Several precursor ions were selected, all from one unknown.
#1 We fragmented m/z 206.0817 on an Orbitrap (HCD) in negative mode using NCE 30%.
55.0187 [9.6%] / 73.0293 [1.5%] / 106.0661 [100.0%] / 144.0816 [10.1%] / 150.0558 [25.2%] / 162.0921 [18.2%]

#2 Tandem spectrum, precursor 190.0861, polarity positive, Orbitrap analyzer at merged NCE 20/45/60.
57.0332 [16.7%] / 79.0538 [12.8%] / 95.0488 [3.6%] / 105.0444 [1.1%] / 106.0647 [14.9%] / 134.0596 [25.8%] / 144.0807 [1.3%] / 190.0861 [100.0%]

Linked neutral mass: 207.0890 from 206.0817 as [M-H]-, 207.0894 from 190.0861 as [M+H-H2O]+
FORMULA	C11H13NO3
FRAGMENTS	from the [M+H-H2O]+ precursor, 134.0596 C8H8NO+; 106.0647 C7H8N+; 95.0488 C6H7O+; 79.0538 C6H7+; 57.0332 C3H5O+
SMILES	CCC(=O)Nc1c(C)cccc1C(=O)O
